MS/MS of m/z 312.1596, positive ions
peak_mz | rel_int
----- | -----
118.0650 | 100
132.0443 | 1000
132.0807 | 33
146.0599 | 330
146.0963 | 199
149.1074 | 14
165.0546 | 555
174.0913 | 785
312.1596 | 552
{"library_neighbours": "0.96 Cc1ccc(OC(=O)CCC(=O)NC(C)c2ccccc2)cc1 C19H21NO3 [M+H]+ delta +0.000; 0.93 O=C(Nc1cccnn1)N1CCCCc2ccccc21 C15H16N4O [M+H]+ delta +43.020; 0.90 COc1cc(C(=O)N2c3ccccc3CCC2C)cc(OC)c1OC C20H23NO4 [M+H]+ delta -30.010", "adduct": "[M+H]+", "neutral_mass": "311.1521", "formula": "C19H21NO3", "fragments": "174.0913 C11H12NO+, 165.0546 C9H9O3+, 146.0963 C10H12N+, 146.0599 C9H8NO+, 132.0807 C9H10N+, 132.0443 C8H6NO+, 118.0650 C8H8N+", "smiles": "COc1ccc(C(=O)N2CCCCc3ccccc32)cc1OC", "instrument": "Orbitrap ID-X", "collision_energy": "NCE 30"}
